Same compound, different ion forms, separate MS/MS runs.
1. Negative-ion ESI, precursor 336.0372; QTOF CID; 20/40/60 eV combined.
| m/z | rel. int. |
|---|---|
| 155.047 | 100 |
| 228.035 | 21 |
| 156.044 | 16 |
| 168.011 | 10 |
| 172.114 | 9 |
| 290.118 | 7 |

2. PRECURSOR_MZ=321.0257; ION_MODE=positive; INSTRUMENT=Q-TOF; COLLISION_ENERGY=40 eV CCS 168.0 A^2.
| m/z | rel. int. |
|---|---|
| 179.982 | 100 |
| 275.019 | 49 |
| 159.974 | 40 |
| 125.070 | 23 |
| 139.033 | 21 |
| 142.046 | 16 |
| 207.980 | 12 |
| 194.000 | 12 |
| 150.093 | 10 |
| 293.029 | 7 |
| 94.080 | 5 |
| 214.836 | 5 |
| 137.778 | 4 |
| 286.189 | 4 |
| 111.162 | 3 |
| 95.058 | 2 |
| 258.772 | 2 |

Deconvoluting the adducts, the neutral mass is 337.0445 from 336.0372 as [M-H]-; 337.0450 from 321.0257 as [M+H-NH3]+.
1. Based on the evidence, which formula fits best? C12H11ClF3N3O3
2. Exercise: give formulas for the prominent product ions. from the [M+H-NH3]+ precursor, 293.029 C11H9ClF3N2O2+, 275.019 C11H7ClF3N2O+, 179.982 C6H2ClF3N+, 159.974 C6HClF2N+, 125.070 C6H9N2O+
3. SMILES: NC(=O)C1(NC(=O)c2ncc(C(F)(F)F)cc2Cl)CCOC1
